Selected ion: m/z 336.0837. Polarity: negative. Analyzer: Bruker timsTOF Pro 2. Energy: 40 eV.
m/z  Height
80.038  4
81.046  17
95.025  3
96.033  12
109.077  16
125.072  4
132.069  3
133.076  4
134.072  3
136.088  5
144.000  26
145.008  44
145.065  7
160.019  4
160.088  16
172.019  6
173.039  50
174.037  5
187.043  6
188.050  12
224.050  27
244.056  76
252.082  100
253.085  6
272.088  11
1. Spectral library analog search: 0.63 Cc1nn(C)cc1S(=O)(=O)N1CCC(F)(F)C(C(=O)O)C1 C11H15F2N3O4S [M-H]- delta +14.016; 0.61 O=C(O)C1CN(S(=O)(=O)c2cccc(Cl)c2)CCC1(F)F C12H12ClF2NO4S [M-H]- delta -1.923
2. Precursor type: [M-H]-
3. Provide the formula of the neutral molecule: C12H17F2N3O4S
4. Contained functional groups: carboxylic acid, sulfonamide, piperidine, imidazole
5. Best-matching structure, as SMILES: CCn1cc(S(=O)(=O)N2CCC(F)(F)C(C(=O)O)C2)nc1C
